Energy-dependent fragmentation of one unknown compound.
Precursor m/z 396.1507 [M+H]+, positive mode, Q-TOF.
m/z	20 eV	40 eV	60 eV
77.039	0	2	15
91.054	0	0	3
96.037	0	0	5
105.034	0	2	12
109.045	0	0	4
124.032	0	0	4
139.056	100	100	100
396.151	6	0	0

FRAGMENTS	139.056 C8H8FO+; 105.034 C7H5O+; 77.039 C6H5+
FORMULA	C17H22FN5O3S
SMILES	COc1ccc(CN(C)C(=O)CSc2nnnn2CC2CCCO2)cc1F
